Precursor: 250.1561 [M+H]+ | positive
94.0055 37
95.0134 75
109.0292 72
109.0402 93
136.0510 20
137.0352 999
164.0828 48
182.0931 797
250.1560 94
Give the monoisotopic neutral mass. 249.1477
What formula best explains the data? C13H19N3O2
Product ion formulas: 182.0931 C8H12N3O2+; 164.0828 C8H10N3O+; 137.0352 C6H5N2O2+; 109.0402 C5H5N2O+
Output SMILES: CCN(C(=O)c1ccc(=O)n(C)n1)C1CCCC1
MS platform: Bruker timsTOF Pro 2
Collision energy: stepped 20/40/60 eV
CCS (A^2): 158.8
